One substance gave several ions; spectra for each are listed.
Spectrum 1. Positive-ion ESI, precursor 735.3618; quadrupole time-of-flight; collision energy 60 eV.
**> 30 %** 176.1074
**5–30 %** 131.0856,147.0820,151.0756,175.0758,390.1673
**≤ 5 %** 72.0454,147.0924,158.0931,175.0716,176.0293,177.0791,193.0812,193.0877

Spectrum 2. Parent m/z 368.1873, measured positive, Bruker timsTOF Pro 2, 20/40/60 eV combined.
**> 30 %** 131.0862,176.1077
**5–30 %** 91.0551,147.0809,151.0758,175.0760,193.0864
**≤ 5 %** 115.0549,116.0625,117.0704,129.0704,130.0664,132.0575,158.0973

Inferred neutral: 367.1773 from 735.3618 as [2M+H]+, 367.1800 from 368.1873 as [M+H]+
FORMULA	C22H25NO4
FRAGMENTS	from the [2M+H]+ precursor, 176.1074 C11H14NO+, 175.0758 C11H11O2+, 151.0756 C9H11O2+, 147.0820 C10H11O+, 131.0856 C10H11+
SMILES	COc1cccc(C(C)(CC(=O)O)NC(=O)C2CCCc3ccccc32)c1
